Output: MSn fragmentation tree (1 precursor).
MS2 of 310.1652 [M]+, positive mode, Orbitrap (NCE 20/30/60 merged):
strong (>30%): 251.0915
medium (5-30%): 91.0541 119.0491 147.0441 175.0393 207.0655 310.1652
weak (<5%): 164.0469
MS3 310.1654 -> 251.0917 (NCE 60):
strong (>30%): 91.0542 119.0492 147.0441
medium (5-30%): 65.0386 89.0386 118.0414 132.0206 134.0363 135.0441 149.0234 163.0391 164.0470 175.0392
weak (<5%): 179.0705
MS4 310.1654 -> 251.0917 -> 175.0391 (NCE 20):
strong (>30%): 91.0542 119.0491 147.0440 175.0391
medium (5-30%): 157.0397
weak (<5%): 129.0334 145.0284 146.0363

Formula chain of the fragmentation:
C16H24NO5+ -(C3H9N)-> C13H15O5+ -(C3H8O2)-> C10H7O3+
1. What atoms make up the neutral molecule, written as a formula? C16H24NO5+
2. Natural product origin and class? Shikimates and Phenylpropanoids > Phenylpropanoids (C6-C3) > Cinnamic acids and derivatives
3. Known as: sinapine iodide
4. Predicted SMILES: COc1cc(C=CC(=O)OCC[N+](C)(C)C)cc(OC)c1O
5. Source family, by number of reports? Brassicaceae
